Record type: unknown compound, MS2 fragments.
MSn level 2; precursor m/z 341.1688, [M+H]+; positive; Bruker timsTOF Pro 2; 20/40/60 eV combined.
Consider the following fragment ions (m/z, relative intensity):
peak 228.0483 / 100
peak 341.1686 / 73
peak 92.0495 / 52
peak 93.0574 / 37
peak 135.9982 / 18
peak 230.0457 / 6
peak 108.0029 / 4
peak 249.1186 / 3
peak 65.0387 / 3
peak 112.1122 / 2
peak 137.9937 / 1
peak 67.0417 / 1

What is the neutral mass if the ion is [M+H]+? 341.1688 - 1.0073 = 340.1615 Da.
10 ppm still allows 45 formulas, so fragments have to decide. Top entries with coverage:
C20H24N2OS +1.7 ppm, 97%
C10H22F2N8OS +2.9 ppm, 97%
C17H22F2N2O3 +4.9 ppm, 89%
Parsimony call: C20H24N2OS (+1.7 ppm, RDBE 10) beats C10H22F2N8OS, which covers the fragments equally but needs more heteroatom kinds.
Interpretation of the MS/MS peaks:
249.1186 C14H19NOS+, loss of C6H6N
228.0483 C13H10NOS+, loss of C7H15N
135.9982 C7H4OS+, loss of C13H21N2
108.0029 C6H4S+, loss of C14H21N2O
93.0574 C6H7N+, loss of C14H18NOS
92.0495 C6H6N+, loss of C14H19NOS
Fragmentation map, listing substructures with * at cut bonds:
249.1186 *Sc1ccc(C(=O)N2CCCC(C)CC2)cc1
228.0483 *C(=O)c1ccc(SCc2cccnc2)cc1
135.9982 *Sc1ccc(C(*)=O)cc1
108.0029 *Sc1ccc(*)cc1
It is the C20H24N2OS compound drawn as CC1CCCN(C(=O)c2ccc(SCc3cccnc3)cc2)CC1.
